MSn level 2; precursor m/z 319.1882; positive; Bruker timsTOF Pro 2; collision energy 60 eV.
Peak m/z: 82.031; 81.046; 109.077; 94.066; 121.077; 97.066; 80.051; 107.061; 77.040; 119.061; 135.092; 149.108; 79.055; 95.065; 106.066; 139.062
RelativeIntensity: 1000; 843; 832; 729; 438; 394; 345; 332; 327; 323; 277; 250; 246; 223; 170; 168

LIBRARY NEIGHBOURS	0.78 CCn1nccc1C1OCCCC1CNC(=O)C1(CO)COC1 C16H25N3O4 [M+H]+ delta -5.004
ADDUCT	[M+H]+
FORMULA	C15H22N6O2
PRECURSOR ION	C15H23N6O2+
FRAGMENTS	109.077 C6H9N2+, 82.031 C4H4NO+, 81.046 C4H5N2+
SMILES	CCn1cc(C2OCCCC2CNC(=O)c2cnnn2C)cn1
